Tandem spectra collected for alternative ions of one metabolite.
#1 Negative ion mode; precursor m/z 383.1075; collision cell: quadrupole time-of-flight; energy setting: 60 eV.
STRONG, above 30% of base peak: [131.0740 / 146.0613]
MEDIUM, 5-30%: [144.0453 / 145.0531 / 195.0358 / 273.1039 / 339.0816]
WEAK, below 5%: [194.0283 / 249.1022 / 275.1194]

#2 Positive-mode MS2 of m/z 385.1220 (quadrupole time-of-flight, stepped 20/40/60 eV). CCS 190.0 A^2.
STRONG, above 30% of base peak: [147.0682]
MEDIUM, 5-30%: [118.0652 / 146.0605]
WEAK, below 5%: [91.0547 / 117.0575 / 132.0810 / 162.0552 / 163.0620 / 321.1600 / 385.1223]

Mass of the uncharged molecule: 384.1148 from 383.1075 as [M-H]-; 384.1147 from 385.1220 as [M+H]+.
Formula: C20H20N2O4S
Fragments: from the [M+H]+ precursor, 147.0682 C9H9NO+, 146.0605 C9H8NO+, 118.0652 C8H8N+
Smiles: c12ccc(S(=O)(=O)Nc3ccc4occ(C)c4c3)cc1N(C(C)=O)CCC2
Name: 1-acetyl-N-(3-methyl-1-benzofuran-5-yl)-1,2,3,4-tetrahydroquinoline-7-sulfonamide
